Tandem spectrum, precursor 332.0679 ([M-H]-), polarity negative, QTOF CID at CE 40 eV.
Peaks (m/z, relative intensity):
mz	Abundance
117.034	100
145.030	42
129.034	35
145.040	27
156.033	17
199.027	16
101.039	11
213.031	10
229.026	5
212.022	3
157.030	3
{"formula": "C18H11N3O4", "smiles": "c1(=O)oc2ccccc2cc1C(=O)Nc1nonc1-c1ccccc1"}
